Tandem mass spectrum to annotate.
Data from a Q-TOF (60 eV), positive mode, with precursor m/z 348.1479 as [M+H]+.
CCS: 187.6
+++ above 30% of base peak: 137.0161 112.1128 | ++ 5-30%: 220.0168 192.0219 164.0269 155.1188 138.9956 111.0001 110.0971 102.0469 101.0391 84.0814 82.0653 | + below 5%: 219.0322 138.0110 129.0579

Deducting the [M+H]+ adduct from the precursor gives 348.1479 - 1.0073 = 347.1406 Da.
Within 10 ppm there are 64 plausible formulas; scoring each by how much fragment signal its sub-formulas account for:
C11H22ClN9S -0.3 ppm, 90%
C18H22ClN3O2 +1.6 ppm, 99%
C17H22N3O3P +2.1 ppm, 89%
C13H23Cl2N7 +4.1 ppm, 86%
C11H19ClFN9O +6.1 ppm, 93%
Going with C18H22ClN3O2 here - most fragments fit it, +1.6 ppm off, RDBE 9.
Here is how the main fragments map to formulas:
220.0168 C11H7ClNO2+, loss of C7H16N2
192.0219 C10H7ClNO+, loss of C8H16N2O
164.0269 C9H7ClN+, loss of C9H16N2O2
155.1188 C8H15N2O+, loss of C10H8ClNO
112.1128 C7H14N+, loss of C11H9ClN2O2
111.0001 C6H4Cl+, loss of C12H19N3O2
110.0971 C7H12N+, loss of C11H11ClN2O2
84.0814 C5H10N+, loss of C13H13ClN2O2; tetrahydropyridinium (piperidine type)
82.0653 C5H8N+, loss of C13H15ClN2O2
The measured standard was 2-[2-(4-chlorophenyl)-1,3-oxazol-4-yl]-N-(1-ethylpiperidin-4-yl)acetamide (C18H22ClN3O2), SMILES C1CC(NC(=O)Cc2coc(-c3ccc(Cl)cc3)n2)CCN1CC.
